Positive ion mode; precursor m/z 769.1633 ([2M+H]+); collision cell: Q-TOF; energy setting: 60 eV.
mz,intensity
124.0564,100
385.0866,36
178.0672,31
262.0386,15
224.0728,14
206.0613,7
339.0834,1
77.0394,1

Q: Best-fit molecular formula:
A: C16H17FN2O6S
Q: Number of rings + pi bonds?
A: 9
Q: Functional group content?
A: carboxylic acid, amide, lactam, sulfone, benzene ring, aryl fluoride
Q: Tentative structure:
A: O=C(O)C1CS(=O)(=O)CCN1C(=O)C1CC(=O)N(c2ccccc2F)C1
